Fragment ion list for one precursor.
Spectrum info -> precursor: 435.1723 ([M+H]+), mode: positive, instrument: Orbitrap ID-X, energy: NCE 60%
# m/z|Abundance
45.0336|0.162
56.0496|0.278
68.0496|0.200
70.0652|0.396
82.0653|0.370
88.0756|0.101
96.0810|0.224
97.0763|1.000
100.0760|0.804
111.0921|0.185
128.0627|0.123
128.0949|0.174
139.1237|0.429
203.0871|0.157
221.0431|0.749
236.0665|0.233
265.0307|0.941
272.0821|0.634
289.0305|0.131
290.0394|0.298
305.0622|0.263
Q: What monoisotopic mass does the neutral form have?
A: 434.1640
Q: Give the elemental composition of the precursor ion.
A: C23H26F3N2OS+
Q: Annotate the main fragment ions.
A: 265.0307 C14H8F3S+, 100.0760 C5H10NO+, 97.0763 C5H9N2+
Q: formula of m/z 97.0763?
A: C5H9N2+
Q: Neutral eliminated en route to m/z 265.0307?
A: C9H18N2O
Q: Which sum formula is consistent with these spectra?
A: C23H25F3N2OS
Q: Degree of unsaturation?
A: 11
Q: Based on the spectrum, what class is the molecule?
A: Organoheterocyclic compounds > Benzothiopyrans > 1-benzothiopyrans
Q: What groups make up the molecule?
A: alcohol; tertiary amine; benzene ring; piperazine; trifluoromethyl
Q: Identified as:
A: Flupenthixol
Q: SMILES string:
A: OCCN1CCN(CCC=C2c3ccccc3Sc3ccc(C(F)(F)F)cc32)CC1
